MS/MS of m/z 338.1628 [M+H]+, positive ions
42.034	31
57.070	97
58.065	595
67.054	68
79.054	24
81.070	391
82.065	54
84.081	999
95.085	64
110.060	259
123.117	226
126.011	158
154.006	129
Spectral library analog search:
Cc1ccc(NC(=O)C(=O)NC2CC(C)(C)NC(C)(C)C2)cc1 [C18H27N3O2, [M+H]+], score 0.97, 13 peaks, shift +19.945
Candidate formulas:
C17H24ClN3O2 (-0.5 ppm), C14H27NO6S (-1.1 ppm), C13H25FN3O4P (-3.4 ppm), C10H21ClFN9O (+4.0 ppm), C18H19N5O2 (+4.9 ppm); 17 CHNOPSFCl formulas within 5 ppm
Give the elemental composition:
C17H24ClN3O2
Key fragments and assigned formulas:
84.081 C5H10N+; 81.070 C6H9+; 58.065 C3H8N+
Structurally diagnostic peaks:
84.081 = tetrahydropyridinium (piperidine type), 57.070 = butyl cation
What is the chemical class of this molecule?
Carboxylic acids and derivatives / Amino acids, peptides, and analogues
Which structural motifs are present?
amide; secondary amine; benzene ring; piperidine; aryl chloride
Putative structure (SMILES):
CC1(C)CC(NC(=O)C(=O)Nc2ccc(Cl)cc2)CC(C)(C)N1
Which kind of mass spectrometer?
Orbitrap ID-X
Which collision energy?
NCE 60
